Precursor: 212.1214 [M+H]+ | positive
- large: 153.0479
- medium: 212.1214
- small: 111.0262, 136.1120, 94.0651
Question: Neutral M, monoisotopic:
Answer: 211.1143
Question: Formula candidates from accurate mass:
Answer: C10H17N3S (-0.9 ppm), C9H19ClFNO (+1.0 ppm), C8H19FNO2P (+1.8 ppm), C7H15F2N3O2 (+4.2 ppm)
Question: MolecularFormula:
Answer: C10H17N3S
Question: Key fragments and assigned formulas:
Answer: 153.0479 C7H9N2S+
Question: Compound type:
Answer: Amines
Question: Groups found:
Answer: secondary amine; thiazole
Question: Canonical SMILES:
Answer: C(C)CNC1CCc2nc(N)sc2C1
Question: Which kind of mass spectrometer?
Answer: Orbitrap ID-X
Question: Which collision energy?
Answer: NCE 20%
